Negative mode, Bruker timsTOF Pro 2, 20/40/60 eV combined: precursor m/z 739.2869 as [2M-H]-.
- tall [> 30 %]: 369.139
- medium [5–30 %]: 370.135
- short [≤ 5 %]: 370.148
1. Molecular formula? C19H22N4O2S
2. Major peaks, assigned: 369.139 C19H21N4O2S-
